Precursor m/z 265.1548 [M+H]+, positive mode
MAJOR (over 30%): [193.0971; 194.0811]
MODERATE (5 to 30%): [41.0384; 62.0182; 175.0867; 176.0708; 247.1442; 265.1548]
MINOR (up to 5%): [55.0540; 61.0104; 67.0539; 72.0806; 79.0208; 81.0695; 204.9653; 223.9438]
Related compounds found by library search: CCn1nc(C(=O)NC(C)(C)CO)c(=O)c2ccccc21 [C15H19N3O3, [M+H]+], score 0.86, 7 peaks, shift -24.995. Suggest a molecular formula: C14H20N2O3. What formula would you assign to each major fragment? 247.1442 C14H19N2O2+, 194.0811 C10H12NO3+, 193.0971 C10H13N2O2+, 175.0867 C10H11N2O+, 41.0384 C3H5+. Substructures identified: amide; alcohol; pyridine. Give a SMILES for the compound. c1(=O)cc(C)n(C2CC2)cc1C(=O)NC(C)(C)CO. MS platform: Orbitrap ID-X. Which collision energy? merged NCE 20/30/60.
